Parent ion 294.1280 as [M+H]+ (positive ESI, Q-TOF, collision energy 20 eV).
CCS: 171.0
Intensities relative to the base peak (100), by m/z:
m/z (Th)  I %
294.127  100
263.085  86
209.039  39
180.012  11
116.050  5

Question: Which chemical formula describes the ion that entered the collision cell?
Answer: C14H20N3O2S+
Question: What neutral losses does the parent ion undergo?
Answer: CH5N (methylamine) to 263.085
Question: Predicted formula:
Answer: C14H19N3O2S
Question: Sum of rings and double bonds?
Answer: 7
Question: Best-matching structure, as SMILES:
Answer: CNC1CCN(S(=O)(=O)c2cc(C#N)ccc2C)CC1
Question: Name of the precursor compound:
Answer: 4-methyl-3-{[4-(methylamino)piperidin-1-yl]sulfonyl}benzonitrile
